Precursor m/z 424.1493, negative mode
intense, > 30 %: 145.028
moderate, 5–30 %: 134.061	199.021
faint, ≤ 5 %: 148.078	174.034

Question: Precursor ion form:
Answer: [M+HCOO]-
Question: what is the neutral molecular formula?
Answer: C19H20F3N3O2
Question: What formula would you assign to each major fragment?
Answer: 145.028 C7H4F3-; 134.061 C8H8NO-
Question: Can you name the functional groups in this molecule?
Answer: amide, urea, benzene ring, trifluoromethyl
Question: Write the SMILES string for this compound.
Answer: CNC(=O)c1ccc(CNC(=O)NC(C)c2ccc(C(F)(F)F)cc2)cc1
Question: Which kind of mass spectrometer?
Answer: Bruker timsTOF Pro 2
Question: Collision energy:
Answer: 60 eV
Question: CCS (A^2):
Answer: 198.4
